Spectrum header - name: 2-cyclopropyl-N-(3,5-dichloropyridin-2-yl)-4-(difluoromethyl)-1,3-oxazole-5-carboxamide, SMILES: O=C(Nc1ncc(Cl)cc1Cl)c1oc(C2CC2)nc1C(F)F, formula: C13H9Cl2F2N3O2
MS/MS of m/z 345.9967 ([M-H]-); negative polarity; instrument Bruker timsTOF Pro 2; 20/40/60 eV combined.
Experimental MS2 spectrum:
70.9936 | 8; 90.0346 | 9 (C6H4N-); 112.0200 | 2 (C5H3FNO-); 118.0297 | 6 (C7H4NO-); 138.0362 | 43 (C7H5FNO-); 158.0424 | 44 (C7H6F2NO-); 186.9473 | 37 (C6HCl2N2O-); 345.9974 | 100 (C13H8Cl2F2N3O2-)
CCS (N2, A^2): 176.2
